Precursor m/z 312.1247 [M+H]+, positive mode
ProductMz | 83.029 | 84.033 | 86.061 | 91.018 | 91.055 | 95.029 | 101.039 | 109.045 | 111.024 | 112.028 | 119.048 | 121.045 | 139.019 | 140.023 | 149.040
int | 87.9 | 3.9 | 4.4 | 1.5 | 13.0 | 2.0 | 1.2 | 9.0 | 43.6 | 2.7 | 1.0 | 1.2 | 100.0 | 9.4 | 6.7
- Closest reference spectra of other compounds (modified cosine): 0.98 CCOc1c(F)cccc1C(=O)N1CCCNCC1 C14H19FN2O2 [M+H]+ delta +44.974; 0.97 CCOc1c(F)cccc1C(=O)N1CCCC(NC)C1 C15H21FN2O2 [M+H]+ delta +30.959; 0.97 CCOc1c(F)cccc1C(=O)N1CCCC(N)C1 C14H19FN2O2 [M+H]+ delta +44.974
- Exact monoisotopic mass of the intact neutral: 311.1169
- Which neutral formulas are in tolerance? C15H18FNO5 (+1.7 ppm), C8H15F2N7O4 (+6.6 ppm), C12H18N5O3P (+8.7 ppm); 39 CHNOPSFCl formulas within 10 ppm
- What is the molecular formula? C15H18FNO5
- Enter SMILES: N1(C(=O)c2cccc(F)c2OCC)CCOC(CC(=O)O)C1
- Which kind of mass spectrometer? Bruker timsTOF Pro 2
- CE: 60 eV
- CCS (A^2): 164.5
